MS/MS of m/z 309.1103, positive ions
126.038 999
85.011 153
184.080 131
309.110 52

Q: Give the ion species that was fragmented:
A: [M+H]+
Q: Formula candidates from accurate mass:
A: C15H12N6O2 (+2.8 ppm), C15H20N2OS2 (+4.3 ppm), C17H21ClOS (+9.3 ppm); 57 CHNOPSFCl formulas within 10 ppm
Q: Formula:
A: C15H20N2OS2
Q: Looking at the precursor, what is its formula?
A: C15H21N2OS2+
Q: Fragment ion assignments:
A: 184.080 C9H14NOS+, 126.038 C6H8NS+, 85.011 C4H5S+
Q: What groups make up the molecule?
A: alcohol; tertiary amine; pyrrolidine; thiophene; thiazole
Q: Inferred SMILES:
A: Cc1nc(C)c(CN2CC(CO)C(c3ccsc3)C2)s1
Q: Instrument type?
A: Bruker timsTOF Pro 2
Q: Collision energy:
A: stepped 20/40/60 eV
Q: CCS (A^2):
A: 173.7
